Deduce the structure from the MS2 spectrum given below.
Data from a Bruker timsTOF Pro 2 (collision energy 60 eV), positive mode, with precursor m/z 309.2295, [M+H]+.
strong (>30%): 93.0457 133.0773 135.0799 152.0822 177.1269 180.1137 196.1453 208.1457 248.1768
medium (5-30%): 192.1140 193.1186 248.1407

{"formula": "C16H28N4O2", "smiles": "c1c(COC)nc(C(C)(C)C)nc1N1CC(O)C(N(C)C)C1"}
